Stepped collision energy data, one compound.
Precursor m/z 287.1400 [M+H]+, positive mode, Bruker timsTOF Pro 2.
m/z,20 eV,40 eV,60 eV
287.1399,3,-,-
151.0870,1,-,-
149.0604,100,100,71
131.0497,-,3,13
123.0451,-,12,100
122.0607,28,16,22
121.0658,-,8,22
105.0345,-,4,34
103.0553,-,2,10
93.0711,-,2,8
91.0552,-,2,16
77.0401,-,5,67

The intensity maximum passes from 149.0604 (C9H9O2+) at low energy to 123.0451 (C7H7O2+) at high energy.
- From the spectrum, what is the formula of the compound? C16H18N2O3
- Structure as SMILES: Cc1cc(C)c(C(=O)NCc2ccc3c(c2)OCCO3)[nH]1
- Structure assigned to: N-[(2,3-dihydro-1,4-benzodioxin-6-yl)methyl]-3,5-dimethyl-1H-pyrrole-2-carboxamide
